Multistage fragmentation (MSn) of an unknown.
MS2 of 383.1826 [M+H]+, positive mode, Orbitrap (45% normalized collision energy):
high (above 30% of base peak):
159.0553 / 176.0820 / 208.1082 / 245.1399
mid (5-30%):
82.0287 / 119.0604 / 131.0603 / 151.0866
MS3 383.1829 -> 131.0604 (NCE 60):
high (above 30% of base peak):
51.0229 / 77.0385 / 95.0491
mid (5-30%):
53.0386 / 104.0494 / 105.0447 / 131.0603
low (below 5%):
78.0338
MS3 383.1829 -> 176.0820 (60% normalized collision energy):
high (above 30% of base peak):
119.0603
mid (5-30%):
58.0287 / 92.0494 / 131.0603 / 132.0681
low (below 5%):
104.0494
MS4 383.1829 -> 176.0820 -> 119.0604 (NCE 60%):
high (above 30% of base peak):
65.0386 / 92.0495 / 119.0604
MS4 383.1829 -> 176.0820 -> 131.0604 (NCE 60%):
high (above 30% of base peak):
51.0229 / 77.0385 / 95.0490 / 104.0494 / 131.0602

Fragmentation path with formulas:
C19H23N6O3+ -(C11H16N4O3)-> C8H7N2+
C19H23N6O3+ -(C10H13N3O2)-> C9H10N3O+ -(C2H3NO)-> C7H7N2+
C19H23N6O3+ -(C10H13N3O2)-> C9H10N3O+ -(CH3NO)-> C8H7N2+
formula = C19H22N6O3
smiles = Cn1c(N2CCC(NC(=O)Cn3cnc4ccccc43)C2)cc(=O)n(C)c1=O
